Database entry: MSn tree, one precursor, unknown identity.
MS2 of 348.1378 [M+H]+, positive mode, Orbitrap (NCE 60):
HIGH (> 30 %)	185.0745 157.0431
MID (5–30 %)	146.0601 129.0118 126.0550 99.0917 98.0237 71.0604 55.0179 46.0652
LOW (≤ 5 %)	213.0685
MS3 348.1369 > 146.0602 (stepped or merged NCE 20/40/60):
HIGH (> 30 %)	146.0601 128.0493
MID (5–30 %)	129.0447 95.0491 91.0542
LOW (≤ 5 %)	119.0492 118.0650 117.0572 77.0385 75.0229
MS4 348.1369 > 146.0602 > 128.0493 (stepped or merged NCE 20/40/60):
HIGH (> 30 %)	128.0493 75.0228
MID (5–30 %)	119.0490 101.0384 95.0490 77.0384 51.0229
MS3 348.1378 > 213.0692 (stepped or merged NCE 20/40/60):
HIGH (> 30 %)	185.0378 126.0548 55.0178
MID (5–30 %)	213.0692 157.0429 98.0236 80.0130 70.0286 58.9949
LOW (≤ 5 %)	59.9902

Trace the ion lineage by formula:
C17H22N3O3S+ -(C8H14N2O2S)-> C9H8NO+ -(H2O)-> C9H6N+
C17H22N3O3S+ -(C8H9NO)-> C9H13N2O2S+
Q: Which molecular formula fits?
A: C17H21N3O3S
Q: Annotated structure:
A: CCN=C1SC(CC(=O)Nc2ccc(C(C)=O)cc2)C(=O)N1CC
